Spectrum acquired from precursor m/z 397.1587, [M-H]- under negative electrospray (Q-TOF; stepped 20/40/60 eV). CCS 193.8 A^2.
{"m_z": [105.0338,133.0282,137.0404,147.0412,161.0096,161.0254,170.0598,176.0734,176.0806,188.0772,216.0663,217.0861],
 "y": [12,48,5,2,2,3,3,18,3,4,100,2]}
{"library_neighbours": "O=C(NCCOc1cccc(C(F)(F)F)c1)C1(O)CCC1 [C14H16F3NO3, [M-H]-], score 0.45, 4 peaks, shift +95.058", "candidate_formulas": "C17H29F2O6P (-2.5 ppm), C22H23FN2O4 (+4.5 ppm), C20H23FN6S (-7.3 ppm), C17H23F5N2O3 (+7.8 ppm); 118 CHNOPSFCl formulas within 10 ppm", "formula": "C22H23FN2O4", "fragments": "216.0663 C12H10NO3-; 137.0404 C8H6FO-; 133.0282 C8H5O2-; 105.0338 C7H5O-", "rdbe": "12", "smiles": "O=C(NC1CC1)c1cccc(OCC(=O)N2CCOC(c3ccc(F)cc3)C2)c1"}
